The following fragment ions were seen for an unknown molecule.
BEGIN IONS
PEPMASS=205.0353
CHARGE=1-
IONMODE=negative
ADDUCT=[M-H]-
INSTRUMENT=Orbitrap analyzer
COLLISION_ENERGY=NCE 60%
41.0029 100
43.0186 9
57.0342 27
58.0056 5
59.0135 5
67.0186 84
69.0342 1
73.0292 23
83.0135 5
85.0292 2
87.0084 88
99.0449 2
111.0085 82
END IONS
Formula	C7H10O7
Np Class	Fatty acids / Fatty Acids and Conjugates / Hydroxy fatty acids
Smiles	C(O)(CC(=O)O)(CC(=O)OC)C(=O)O
